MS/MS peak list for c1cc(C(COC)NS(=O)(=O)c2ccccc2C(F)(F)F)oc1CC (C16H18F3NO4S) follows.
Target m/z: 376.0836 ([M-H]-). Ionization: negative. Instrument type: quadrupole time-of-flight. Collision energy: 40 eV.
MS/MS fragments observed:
large: 145.027	208.989 | medium: 95.050	186.022 | small: 64.971	160.038	184.038	201.042	376.086
CCS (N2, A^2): 177.7
